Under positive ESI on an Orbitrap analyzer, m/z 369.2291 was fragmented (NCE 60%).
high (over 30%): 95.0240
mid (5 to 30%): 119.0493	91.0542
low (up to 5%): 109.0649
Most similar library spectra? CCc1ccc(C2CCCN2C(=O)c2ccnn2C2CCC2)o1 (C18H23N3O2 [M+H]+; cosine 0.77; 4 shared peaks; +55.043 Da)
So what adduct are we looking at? [M+H]+
Possible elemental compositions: C21H28N4O2 (+1.6 ppm), C11H26F2N10O2 (+2.7 ppm), C21H36OS2 (+2.9 ppm), C11H29FN10OS (-3.3 ppm), C15H30F2N4O4 (-4.6 ppm); 19 CHNOPSFCl formulas within 5 ppm
Chemical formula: C21H28N4O2
Report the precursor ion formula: C21H29N4O2+
Label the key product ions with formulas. 119.0493 C8H7O+; 95.0240 C4H3N2O+; 91.0542 C7H7+
Any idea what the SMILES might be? CC(C)(C)n1cc(C(=O)N2CCC(NC(=O)c3ccccc3C)CC2)cn1
